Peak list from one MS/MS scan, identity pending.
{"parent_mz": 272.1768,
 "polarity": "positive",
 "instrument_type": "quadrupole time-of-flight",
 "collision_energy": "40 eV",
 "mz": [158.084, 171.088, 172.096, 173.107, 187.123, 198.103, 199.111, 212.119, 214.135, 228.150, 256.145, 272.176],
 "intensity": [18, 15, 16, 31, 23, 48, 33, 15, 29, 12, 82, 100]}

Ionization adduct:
[M+H]+
Formula:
C16H21N3O
Substructure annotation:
aniline nitrogen; benzene ring; morpholine; pyrimidine
In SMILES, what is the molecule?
c1cc2ncnc(N3CCOC(C)C3)c2cc1C(C)C
State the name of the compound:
4-[(2S)-2-methylmorpholin-4-yl]-6-(propan-2-yl)quinazoline
